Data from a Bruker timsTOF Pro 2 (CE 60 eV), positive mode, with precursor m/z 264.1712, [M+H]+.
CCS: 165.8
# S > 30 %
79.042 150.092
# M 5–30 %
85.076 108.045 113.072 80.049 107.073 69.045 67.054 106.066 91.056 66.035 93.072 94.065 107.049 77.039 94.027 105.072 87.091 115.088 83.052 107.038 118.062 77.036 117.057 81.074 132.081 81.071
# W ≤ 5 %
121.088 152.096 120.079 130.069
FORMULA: C14H21N3O2
GROUPS: amide; lactam; piperazine
SMILES: CC(C)Cc1c[nH]c(C(=O)N2CCN(C)C(=O)C2)c1
